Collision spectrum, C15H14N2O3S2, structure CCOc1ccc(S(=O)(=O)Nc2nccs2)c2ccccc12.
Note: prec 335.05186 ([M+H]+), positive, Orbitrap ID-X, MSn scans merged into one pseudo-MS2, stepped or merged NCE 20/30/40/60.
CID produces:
159.04395 100
235.04253 61
161.05959 57
187.07535 45
115.05411 44
103.05414 42
131.04906 41
189.09096 31
335.05218 28
171.08046 27
105.03344 23
77.03848 22
95.04907 18
143.04902 17
91.05415 12
89.03845 10
